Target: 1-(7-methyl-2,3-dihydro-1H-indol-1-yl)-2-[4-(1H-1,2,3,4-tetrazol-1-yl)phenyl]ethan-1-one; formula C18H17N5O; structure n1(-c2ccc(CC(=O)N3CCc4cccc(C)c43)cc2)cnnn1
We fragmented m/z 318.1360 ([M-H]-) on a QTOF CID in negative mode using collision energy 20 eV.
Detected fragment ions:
m/z 129.0464|0.336 130.0545|0.027 130.0644|0.049(C9H8N-) 132.0820|0.195(C9H10N-) 157.0405|1.000 185.0446|0.086 263.1185|0.051 290.1284|0.023.
CCS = 182.7
